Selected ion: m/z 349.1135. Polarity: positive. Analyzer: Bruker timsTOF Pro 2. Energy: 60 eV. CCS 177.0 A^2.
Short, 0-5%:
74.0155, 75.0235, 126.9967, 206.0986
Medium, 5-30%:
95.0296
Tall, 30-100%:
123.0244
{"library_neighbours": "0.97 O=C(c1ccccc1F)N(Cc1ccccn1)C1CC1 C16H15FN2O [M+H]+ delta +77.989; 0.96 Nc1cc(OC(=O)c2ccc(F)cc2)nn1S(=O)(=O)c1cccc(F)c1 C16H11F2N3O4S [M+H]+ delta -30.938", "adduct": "[M+H]+", "neutral_mass": "348.1056", "candidate_formulas": "C11H20F4N4S2 (-0.9 ppm), C16H17FN4O2S (+1.7 ppm), C9H21ClN4O8 (+4.1 ppm), C19H16N4OS (+5.0 ppm), C21H17FN2S (-9.8 ppm); 101 CHNOPSFCl formulas within 10 ppm", "formula": "C16H17FN4O2S", "groups": "amide; benzene ring; piperidine; thiazole; aryl fluoride", "smiles": "NC(=O)c1csc(NC2CCN(C(=O)c3ccccc3F)CC2)n1"}
